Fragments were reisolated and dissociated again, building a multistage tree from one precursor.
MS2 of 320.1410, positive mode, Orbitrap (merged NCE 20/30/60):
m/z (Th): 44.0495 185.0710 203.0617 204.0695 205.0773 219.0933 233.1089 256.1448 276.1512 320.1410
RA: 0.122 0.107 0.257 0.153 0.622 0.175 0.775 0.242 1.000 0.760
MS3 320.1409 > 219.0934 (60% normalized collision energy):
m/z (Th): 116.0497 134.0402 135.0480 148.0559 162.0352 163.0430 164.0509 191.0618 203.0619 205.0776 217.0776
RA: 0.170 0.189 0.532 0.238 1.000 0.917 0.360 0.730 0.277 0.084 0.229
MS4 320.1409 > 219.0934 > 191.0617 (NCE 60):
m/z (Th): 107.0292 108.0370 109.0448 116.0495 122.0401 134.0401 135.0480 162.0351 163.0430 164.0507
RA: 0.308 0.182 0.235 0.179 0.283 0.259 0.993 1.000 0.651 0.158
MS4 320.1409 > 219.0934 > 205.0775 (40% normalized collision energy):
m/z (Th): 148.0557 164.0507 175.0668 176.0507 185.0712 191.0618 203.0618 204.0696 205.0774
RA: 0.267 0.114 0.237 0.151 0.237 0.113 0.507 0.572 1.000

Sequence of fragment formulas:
C16H19FN3O3+ -(C4H7NO2)-> C12H12FN2O+ -(C2H4)-> C10H8FN2O+
C16H19FN3O3+ -(C4H7NO2)-> C12H12FN2O+ -(CH2)-> C11H10FN2O+
1. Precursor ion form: [M+H]+
2. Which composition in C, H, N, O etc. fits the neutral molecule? C16H18FN3O3
3. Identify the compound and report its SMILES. CCn1cc(C(=O)O)c(=O)c2cc(F)c(N3CCNCC3)cc21
4. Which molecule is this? norfloxacin
